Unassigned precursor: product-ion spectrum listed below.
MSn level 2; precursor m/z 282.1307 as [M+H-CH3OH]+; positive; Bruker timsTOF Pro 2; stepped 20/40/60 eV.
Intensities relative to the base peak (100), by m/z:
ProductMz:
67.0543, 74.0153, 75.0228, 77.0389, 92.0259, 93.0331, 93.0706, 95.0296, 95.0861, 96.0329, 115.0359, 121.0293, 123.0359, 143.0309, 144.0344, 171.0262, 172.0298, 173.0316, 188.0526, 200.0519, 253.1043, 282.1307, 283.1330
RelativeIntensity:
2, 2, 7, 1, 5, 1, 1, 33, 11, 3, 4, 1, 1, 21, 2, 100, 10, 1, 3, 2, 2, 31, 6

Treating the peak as [M+H-CH3OH]+ leaves a neutral of 282.1307 + 31.0189 = 313.1496 Da.
A 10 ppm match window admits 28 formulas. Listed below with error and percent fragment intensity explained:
C9H21F2N7OS 0.0 ppm, 85%
C11H19N7O4 -0.7 ppm, 76%
C16H21F2NO3 +2.2 ppm, 89%
C10H22F2N5O2P +5.5 ppm, 89%
Coverage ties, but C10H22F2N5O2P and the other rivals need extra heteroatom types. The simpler C16H21F2NO3 is right (+2.2 ppm; RDBE 6).
Proposed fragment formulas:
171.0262 C8H5F2O2+, loss of C7H13N
143.0309 C7H5F2O+, loss of C8H13NO
115.0359 C6H5F2+, loss of C9H13NO2
95.0861 C7H11+, loss of C8H7F2NO2
95.0296 C6H4F+, loss of C9H14FNO2
92.0259 C6H4O+, loss of C9H14F2NO
75.0228 C6H3+, loss of C9H15F2NO2
Substructures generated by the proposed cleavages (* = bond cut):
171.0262 *C(=O)c1cccc(OC(F)F)c1
143.0309 *c1cccc(OC(F)F)c1
92.0259 *Oc1cccc(*)c1
75.0228 *c1cccc(*)c1
Identified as COC1(C)CCCN(C(=O)c2cccc(OC(F)F)c2)CC1 (molecular formula C16H21F2NO3).
